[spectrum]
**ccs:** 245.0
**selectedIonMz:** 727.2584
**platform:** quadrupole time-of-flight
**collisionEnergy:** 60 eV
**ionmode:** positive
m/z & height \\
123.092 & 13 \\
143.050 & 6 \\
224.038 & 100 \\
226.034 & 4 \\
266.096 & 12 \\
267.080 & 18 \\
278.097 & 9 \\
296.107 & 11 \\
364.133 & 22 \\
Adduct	[2M+H]+
Formula	C17H21N3O4S
Precursor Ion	C34H43N6O8S2+
Fragments	364.133 C17H22N3O4S+; 224.038 C10H10NO3S+; 143.050 C10H7O+; 123.092 C7H11N2+
Smiles	NS(=O)(=O)c1cc(C(=O)N2CCN(C(=O)C3CC3)C2)cc2c1CCC2
